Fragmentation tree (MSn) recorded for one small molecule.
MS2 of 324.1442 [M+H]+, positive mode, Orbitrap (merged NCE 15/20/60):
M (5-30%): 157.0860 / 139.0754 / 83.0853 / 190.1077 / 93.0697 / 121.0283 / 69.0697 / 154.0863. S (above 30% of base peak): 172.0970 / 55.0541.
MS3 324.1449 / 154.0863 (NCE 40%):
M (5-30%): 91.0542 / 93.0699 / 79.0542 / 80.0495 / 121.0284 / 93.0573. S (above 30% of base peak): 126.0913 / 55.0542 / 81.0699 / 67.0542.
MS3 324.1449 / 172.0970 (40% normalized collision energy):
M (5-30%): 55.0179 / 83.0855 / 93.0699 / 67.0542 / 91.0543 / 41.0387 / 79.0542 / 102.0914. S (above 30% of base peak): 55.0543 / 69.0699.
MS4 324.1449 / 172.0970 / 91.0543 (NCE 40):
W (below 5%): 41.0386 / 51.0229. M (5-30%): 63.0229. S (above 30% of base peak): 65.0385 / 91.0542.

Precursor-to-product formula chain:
C16H22NO6+, minus C8H10O4 gives C8H12NO2+
C16H22NO6+, minus C8H8O3 gives C8H14NO3+, minus CH7NO3 gives C7H7+
Formula: C16H21NO6
Name: Remetinostat
Smiles: COC(=O)c1ccc(OC(=O)CCCCCCC(=O)NO)cc1
